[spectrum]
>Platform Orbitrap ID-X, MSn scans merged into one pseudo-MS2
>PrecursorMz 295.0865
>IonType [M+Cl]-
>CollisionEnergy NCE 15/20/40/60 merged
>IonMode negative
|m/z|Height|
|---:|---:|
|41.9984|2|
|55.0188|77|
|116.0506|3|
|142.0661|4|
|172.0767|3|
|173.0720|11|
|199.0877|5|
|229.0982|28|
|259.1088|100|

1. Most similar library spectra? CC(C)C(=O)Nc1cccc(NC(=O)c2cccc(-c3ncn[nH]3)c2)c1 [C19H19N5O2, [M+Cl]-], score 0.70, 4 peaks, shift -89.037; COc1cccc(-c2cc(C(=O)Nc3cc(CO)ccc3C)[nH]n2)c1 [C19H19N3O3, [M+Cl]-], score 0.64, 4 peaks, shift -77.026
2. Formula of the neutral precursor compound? C14H16N2O3
3. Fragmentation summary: 259.1088 C14H15N2O3-; 229.0982 C13H13N2O2-; 55.0188 C3H3O-
4. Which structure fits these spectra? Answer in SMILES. CN1Cc2c(NC(=O)C3(C)COC3)cccc2C1=O
